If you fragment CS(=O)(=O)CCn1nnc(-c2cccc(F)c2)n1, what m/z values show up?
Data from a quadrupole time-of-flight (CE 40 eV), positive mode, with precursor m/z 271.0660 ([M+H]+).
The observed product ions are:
78.9854 / 1000 = CH3O2S+; 95.0292 / 31 = C6H4F+; 107.0167 / 171 = C3H7O2S+; 107.0298 / 28; 108.0378 / 118; 109.0327 / 51 = C3H9O2S+; 109.0453 / 137 = C7H6F+; 115.0539 / 21; 122.0406 / 286; 136.0433 / 57; 136.0565 / 66; 137.0510 / 97; 146.0397 / 25; 165.0579 / 123 = C7H6FN4+; 191.0725 / 77 = C9H8FN4+
